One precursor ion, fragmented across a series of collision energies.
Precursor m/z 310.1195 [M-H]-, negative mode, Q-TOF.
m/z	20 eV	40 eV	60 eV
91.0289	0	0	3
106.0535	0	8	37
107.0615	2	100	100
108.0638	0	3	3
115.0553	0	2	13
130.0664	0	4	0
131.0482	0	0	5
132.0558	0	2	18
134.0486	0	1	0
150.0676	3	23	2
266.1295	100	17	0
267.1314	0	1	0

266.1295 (C16H16N3O-) dominates at low energy and 107.0615 (C6H7N2-) at high energy.
formula: C17H17N3O3
smiles: O=C(NC1CC(C(=O)O)c2ccccc21)c1c[nH]c(C2CC2)n1
